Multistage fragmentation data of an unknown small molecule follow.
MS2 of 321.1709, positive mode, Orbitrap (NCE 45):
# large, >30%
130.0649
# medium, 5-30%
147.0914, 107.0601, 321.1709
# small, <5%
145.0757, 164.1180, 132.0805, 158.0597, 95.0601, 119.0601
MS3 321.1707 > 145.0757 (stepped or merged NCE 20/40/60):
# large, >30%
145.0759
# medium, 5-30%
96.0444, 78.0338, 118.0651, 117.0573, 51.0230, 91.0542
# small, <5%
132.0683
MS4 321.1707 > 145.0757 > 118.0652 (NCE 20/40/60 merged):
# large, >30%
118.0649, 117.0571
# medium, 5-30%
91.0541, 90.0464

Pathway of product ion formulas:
C19H21N4O+ -(C10H12N2O)-> C9H9N2+ -(CHN)-> C8H8N+
- By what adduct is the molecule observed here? [M+H]+
- Elemental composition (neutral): C19H20N4O
- Please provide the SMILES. O=C(Cn1ccc2ccccc21)NC1CCN(c2ccccn2)C1
